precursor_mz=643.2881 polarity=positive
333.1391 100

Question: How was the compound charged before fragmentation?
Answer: [2M+Na]+
Question: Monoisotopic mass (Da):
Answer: 310.1493
Question: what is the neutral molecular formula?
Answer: C16H20F2N2O2
Question: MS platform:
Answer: Bruker timsTOF Pro 2
Question: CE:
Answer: 40 eV
Question: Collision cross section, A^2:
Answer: 236.9
